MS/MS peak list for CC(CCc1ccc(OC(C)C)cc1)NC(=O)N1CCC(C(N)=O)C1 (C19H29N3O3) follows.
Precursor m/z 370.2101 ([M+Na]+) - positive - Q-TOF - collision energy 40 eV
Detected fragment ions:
m/z 80.048 = 0.053; 106.065 = 0.254; 107.088 = 0.079; 111.045 = 0.064; 132.082 = 0.077; 134.095 = 0.310; 137.068 = 1.000; 175.095 = 0.070; 175.101 = 0.148; 176.105 = 0.110; 324.132 = 0.065; 370.213 = 0.730.
Ion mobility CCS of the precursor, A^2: 187.9
